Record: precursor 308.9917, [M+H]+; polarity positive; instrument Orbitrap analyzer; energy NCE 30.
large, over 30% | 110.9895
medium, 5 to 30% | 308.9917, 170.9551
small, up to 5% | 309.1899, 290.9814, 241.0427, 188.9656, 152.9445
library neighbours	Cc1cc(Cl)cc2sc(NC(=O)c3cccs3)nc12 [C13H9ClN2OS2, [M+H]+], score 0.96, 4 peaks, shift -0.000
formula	C13H9ClN2OS2
fragments	110.9895 C5H3OS+
smiles	c1ccc(C(=O)Nc2nc3cc(Cl)c(C)cc3s2)s1
name	N-(5-chloro-6-methyl-1,3-benzothiazol-2-yl)thiophene-2-carboxamide
